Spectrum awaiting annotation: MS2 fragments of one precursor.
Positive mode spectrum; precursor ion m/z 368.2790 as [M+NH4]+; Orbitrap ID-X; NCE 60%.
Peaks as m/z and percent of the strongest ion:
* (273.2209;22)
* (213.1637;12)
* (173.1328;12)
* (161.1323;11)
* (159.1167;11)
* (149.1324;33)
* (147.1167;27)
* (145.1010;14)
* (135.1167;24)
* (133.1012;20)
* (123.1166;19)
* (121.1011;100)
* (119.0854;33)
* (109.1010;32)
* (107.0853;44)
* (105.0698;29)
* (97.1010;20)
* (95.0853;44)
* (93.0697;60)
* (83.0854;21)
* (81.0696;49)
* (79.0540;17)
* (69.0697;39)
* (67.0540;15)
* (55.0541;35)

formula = C21H34O4
smiles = C=C1CCC2C(C)(C(=O)OC)CCCC2(C)C1CCC(C)CC(=O)O
name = 1-Naphthalenepentanoic acid, decahydro-5-(methoxycarbonyl)-beta,5,8a-trimethyl-2-methylene-
